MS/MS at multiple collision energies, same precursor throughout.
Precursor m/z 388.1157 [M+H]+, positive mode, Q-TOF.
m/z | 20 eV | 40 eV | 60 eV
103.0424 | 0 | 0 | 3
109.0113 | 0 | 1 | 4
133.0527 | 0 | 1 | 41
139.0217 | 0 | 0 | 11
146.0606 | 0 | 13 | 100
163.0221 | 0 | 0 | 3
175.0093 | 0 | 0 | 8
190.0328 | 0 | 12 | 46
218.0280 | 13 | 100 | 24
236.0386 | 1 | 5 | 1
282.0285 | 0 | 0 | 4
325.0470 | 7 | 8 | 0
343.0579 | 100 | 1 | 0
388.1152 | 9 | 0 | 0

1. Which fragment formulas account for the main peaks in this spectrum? 343.0579 C17H15N2O2S2+, 218.0280 C11H8NO2S+, 190.0328 C10H8NOS+, 139.0217 C7H7OS+
2. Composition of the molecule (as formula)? C19H21N3O2S2
3. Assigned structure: COc1ccc(-c2nc(C(=O)NCC(c3ccsc3)N(C)C)cs2)cc1
4. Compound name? N-[2-(dimethylamino)-2-(thiophen-3-yl)ethyl]-2-(4-methoxyphenyl)-1,3-thiazole-4-carboxamide
